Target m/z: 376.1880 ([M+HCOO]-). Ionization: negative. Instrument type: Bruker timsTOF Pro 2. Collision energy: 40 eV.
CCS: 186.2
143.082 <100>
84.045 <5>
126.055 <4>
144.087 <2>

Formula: C18H25N3O3
Groups: amide; urea; benzene ring
Smiles: NC(=O)C1CCC(CNC(=O)NC2CCCC2c2ccccc2)O1
